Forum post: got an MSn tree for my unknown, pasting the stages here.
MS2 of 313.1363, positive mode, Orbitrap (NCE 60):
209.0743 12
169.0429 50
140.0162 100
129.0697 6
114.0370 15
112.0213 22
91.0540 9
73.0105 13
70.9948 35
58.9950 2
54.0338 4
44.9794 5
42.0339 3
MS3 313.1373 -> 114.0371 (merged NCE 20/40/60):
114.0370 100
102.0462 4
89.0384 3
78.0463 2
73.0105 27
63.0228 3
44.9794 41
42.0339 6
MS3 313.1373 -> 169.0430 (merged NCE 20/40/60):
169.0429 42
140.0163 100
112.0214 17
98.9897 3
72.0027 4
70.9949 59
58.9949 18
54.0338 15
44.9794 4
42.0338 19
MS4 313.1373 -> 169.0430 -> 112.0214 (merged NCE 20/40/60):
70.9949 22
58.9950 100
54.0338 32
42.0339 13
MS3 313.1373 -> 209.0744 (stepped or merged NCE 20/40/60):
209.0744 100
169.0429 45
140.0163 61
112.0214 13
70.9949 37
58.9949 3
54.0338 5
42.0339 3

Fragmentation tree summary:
C18H21N2OS+ -(C13H13NO)-> C5H8NS+
C18H21N2OS+ -(C11H12)-> C7H9N2OS+ -(C2H3NO)-> C5H6NS+
C18H21N2OS+ -(C8H8)-> C10H13N2OS+
Q: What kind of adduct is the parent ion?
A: [M+H]+
Q: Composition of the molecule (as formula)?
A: C18H20N2OS
Q: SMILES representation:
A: Cc1nc(C)c(C(=O)N2CC3(CC(c4ccccc4)C3)C2)s1
